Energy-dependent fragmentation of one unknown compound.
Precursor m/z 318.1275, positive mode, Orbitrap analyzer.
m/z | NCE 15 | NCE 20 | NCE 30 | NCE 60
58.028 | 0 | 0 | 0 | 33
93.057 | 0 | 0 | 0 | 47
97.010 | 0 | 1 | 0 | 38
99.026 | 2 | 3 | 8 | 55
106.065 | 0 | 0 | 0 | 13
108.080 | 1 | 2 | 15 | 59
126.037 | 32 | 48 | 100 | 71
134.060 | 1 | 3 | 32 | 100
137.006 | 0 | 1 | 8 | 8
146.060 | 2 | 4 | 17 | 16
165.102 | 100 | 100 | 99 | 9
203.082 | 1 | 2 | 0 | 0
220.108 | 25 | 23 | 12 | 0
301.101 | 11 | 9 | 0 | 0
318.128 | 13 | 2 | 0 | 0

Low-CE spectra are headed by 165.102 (C9H13N2O+); high-CE spectra are headed by 134.060 (C8H8NO+).
{"adduct": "[M+H]+", "fragments": "301.101 C16H17N2O2S+, 220.108 C11H14N3O2+, 165.102 C9H13N2O+, 146.060 C9H8NO+, 134.060 C8H8NO+, 126.037 C6H8NS+, 108.080 C7H10N+, 106.065 C7H8N+", "formula": "C16H19N3O2S", "smiles": "CNC(=O)c1ccc(NC(=O)C(N)Cc2cccs2)c(C)c1"}
